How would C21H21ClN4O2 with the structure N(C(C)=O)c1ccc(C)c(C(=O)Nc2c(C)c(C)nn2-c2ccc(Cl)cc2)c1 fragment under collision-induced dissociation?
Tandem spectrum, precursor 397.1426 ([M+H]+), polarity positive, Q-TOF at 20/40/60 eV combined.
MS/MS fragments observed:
# s [>30%]
106.0654 [C7H8N+] / 148.0760 [C9H10NO+] / 176.0712 [C10H10NO2+] / 397.1433 [C21H22ClN4O2+]
# m [5-30%]
77.0392 [C6H5+] / 79.0549 [C6H7+] / 107.0494
# w [<5%]
120.0814 [C8H10N+] / 134.0605 [C8H8NO+]
